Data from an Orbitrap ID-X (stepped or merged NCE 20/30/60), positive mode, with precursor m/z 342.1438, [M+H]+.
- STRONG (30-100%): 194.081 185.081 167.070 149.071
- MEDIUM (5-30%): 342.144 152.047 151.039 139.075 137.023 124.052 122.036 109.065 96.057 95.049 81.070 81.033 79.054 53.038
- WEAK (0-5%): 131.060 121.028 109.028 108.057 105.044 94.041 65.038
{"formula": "C18H19N3O4", "smiles": "COc1cc(C=Nn2c(C)cc(C)c(C#N)c2=O)cc(OC)c1OC"}
